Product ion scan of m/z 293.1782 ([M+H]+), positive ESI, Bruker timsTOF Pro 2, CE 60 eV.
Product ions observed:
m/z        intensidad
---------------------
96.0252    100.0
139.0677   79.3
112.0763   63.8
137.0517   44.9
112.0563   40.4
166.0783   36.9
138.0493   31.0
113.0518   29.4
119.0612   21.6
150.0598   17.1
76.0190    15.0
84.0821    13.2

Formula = C15H21FN4O
Groups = urea; pyridine; piperidine; piperazine; aryl fluoride
Smiles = O=C(N1CCCCC1)N1CCN(c2ncccc2F)CC1
